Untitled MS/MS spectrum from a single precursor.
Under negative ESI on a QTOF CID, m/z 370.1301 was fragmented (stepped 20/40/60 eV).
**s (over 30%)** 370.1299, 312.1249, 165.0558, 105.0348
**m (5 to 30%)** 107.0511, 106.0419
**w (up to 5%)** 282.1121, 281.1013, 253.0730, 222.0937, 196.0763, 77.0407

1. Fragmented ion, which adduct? [M-H]-
2. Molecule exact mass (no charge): 371.1369
3. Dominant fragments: 312.1249 C18H18NO4-, 165.0558 C9H9O3-, 107.0511 C7H7O-, 106.0419 C7H6O-, 105.0348 C7H5O-
4. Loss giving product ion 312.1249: C2H2O2
5. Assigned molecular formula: C20H21NO6
6. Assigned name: methyl 2-(4-{[(3,4-dihydro-2H-1,5-benzodioxepin-7-yl)carbamoyl]methoxy}phenyl)acetate
7. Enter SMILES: COC(=O)Cc1ccc(OCC(=O)Nc2ccc3c(c2)OCCCO3)cc1
